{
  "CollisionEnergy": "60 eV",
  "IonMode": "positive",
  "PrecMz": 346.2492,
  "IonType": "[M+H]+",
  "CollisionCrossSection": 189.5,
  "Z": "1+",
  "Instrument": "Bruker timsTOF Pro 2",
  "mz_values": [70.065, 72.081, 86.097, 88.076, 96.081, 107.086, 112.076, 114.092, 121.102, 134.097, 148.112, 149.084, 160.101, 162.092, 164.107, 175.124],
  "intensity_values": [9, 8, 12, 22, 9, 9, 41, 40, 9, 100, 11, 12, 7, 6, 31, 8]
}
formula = C20H31N3O2
name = 5-tert-butyl-N-(cyclopropylmethyl)-N-[(4-methylmorpholin-2-yl)methyl]pyridine-2-carboxamide
smiles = CN1CCOC(CN(CC2CC2)C(=O)c2ccc(C(C)(C)C)cn2)C1
